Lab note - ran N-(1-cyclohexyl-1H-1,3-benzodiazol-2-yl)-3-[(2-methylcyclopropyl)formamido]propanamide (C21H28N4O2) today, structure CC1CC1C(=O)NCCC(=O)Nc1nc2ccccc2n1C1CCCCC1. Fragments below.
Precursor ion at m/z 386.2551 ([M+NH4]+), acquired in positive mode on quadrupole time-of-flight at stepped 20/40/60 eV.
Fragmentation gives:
mz,intensity,formula
213.103,100,C13H13N2O+
258.161,79,C15H20N3O+
129.102,52,C6H13N2O+
386.254,19,
212.119,4,C13H14N3+
240.150,4,C15H18N3+
86.097,3,C5H12N+
169.076,2,C11H9N2+
CCS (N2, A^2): 209.0
